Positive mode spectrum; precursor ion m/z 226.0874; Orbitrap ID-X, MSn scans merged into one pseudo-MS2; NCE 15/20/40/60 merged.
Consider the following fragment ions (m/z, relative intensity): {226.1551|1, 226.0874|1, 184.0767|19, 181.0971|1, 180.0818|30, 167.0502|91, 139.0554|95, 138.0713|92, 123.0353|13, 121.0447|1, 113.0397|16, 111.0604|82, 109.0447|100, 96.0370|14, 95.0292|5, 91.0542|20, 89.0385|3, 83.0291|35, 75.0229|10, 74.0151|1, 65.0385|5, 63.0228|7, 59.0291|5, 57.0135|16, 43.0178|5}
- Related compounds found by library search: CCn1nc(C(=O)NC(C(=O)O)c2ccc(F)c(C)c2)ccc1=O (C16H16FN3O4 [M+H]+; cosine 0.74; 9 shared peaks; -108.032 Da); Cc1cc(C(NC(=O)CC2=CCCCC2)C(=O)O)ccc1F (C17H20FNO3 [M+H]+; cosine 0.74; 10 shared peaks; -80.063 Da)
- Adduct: [M+H]+
- Neutral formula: C11H12FNO3
- Assigned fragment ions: 167.0502 C9H8FO2+, 139.0554 C8H8FO+, 138.0713 C8H9FN+, 111.0604 C7H8F+, 109.0447 C7H6F+
- Please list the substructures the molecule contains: carboxylic acid, amide, benzene ring, aryl fluoride
- Structure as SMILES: CC(=O)NC(C(=O)O)c1ccc(F)c(C)c1
